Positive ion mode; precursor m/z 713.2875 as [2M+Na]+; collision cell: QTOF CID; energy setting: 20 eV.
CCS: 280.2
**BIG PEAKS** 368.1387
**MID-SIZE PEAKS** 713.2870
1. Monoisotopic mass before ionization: 345.1489
2. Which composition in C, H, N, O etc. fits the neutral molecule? C18H20FN3O3
